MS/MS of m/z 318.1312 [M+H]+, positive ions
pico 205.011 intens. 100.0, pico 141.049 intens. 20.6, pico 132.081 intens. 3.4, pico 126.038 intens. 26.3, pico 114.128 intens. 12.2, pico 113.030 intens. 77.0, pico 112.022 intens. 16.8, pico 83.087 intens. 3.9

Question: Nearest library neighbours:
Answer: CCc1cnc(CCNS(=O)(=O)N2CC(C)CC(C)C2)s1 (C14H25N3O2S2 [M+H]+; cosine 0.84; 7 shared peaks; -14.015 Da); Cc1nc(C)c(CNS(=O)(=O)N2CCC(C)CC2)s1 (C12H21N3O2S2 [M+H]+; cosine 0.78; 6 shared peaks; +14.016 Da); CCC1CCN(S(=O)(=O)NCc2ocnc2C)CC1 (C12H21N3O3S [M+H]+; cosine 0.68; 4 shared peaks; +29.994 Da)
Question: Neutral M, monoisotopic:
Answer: 317.1232
Question: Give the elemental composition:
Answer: C13H23N3O2S2
Question: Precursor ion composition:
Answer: C13H24N3O2S2+
Question: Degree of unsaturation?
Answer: 4
Question: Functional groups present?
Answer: sulfonamide; thiazole
Question: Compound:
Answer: [cyclohexyl(methyl)sulfamoyl][2-(4-methyl-1,3-thiazol-2-yl)ethyl]amine
Question: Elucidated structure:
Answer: Cc1csc(CCNS(=O)(=O)N(C)C2CCCCC2)n1
Question: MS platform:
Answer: Bruker timsTOF Pro 2
Question: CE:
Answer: 40 eV
Question: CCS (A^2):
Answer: 172.5
